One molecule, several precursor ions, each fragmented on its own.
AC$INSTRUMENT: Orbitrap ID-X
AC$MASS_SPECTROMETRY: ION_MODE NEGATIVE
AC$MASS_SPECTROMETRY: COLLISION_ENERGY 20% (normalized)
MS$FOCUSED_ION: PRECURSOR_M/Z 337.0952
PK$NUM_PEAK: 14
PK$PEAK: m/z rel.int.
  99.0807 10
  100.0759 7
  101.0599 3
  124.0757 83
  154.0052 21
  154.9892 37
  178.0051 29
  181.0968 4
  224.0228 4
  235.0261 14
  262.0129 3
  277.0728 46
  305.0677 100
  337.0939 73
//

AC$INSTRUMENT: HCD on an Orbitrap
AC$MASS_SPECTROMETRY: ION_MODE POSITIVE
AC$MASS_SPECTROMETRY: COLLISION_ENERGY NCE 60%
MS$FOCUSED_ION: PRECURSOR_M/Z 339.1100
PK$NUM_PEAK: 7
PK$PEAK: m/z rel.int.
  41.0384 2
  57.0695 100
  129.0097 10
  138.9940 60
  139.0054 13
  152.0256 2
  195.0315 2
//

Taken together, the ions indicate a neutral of 338.1025 from 337.0952 as [M-H]-; 338.1027 from 339.1100 as [M+H]+.
Formula: C16H19ClN2O4
Fragments: from the [M+H]+ precursor, 138.9940 C7H4ClO+, 57.0695 C4H9+
Smiles: COC(=O)C1=NN(C(=O)c2cccc(Cl)c2)C(O)(C(C)(C)C)C1
